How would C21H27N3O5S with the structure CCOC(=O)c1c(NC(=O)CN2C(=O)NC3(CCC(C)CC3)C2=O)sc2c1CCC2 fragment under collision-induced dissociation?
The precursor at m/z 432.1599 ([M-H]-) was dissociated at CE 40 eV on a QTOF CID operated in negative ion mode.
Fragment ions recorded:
High: m/z 164.0175 [C8H6NOS-]
Mid: m/z 183.0486 [C9H11O2S-]	432.1626 [C21H26N3O5S-]	195.1151 [C10H15N2O2-]	136.0223 [C7H6NS-]
Low: m/z 181.0981 [C9H13N2O2-]	210.0587 [C10H12NO2S-]	265.0654 [C12H13N2O3S-]
Ion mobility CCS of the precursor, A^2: 204.4
